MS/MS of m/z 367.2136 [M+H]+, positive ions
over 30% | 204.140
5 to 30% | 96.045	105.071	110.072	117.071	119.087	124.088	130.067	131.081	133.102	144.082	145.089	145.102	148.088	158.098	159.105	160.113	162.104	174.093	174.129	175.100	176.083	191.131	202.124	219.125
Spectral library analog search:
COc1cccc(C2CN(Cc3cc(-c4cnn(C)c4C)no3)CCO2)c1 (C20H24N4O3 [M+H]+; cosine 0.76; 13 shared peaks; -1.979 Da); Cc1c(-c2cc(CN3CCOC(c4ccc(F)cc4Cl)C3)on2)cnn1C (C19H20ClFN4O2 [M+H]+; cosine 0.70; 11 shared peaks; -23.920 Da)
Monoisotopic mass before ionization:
366.2056
Possible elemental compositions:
C21H26N4O2 (+2.0 ppm), C18H30ClF3N2 (+3.7 ppm), C15H31ClN4O4 (+8.0 ppm); 42 CHNOPSFCl formulas within 10 ppm
Composition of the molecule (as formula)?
C21H26N4O2
Which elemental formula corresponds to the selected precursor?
C21H27N4O2+
Annotate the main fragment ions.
219.125 C11H15N4O+, 204.140 C13H18NO+, 174.129 C12H16N+, 174.093 C11H12NO+, 148.088 C8H10N3+
Substructures:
tertiary amine; benzene ring; morpholine; pyrazole
Annotation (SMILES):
CCc1ccc(C2CN(Cc3cc(-c4cnn(C)c4C)no3)CCO2)cc1
Instrument:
Bruker timsTOF Pro 2
CE:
40 eV
Collision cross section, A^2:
203.8
